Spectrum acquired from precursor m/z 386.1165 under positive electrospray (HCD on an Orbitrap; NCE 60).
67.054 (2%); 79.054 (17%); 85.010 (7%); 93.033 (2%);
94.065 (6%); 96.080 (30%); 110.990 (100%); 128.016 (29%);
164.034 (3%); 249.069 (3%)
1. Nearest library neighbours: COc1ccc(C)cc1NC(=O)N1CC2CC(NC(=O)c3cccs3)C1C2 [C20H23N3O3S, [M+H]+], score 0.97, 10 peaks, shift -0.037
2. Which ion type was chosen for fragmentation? [M+H]+
3. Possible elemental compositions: C19H19N3O4S (-1.0 ppm), C18H17FN5O2P (-3.0 ppm), C18H22F2NO2PS (+4.0 ppm); 69 CHNOPSFCl formulas within 5 ppm
4. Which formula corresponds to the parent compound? C19H19N3O4S
5. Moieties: amide, urea, benzene ring, piperidine, pyrrolidine, thiophene
6. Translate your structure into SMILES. O=C(NC1CC2CC1N(C(=O)Nc1ccc3c(c1)OCO3)C2)c1cccs1
